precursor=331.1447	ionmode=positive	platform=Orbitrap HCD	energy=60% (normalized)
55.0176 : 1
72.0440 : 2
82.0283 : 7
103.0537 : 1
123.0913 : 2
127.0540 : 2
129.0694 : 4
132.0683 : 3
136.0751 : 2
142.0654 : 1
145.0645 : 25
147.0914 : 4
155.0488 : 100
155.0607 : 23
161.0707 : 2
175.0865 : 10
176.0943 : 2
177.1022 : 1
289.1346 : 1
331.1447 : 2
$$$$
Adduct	[M+H]+
Neutral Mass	330.1368
Formula	C21H18N2O2
Smiles	CN1C(=O)CCc2cc(NC(=O)c3cccc4ccccc34)ccc21
